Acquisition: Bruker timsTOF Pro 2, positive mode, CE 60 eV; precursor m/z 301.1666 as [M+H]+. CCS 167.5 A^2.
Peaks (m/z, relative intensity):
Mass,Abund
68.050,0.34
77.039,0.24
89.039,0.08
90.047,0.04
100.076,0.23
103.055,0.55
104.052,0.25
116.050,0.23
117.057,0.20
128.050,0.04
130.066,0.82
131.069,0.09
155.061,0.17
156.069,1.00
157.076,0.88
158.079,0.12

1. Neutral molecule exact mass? 300.1586
2. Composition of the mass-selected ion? C16H21N4O2+
3. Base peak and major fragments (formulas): 157.076 C10H9N2+, 156.069 C10H8N2+, 100.076 C5H10NO+, 77.039 C6H5+, 68.050 C4H6N+
4. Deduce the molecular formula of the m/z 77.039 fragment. C6H5+
5. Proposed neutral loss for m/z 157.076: C6H12N2O2
6. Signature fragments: 77.039 = phenyl
7. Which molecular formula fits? C16H20N4O2
8. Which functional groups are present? amide; methoxy; tertiary amine; benzene ring; pyrrolidine; imidazole
9. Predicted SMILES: COC1CC(C(N)=O)N(Cc2nccn2-c2ccccc2)C1
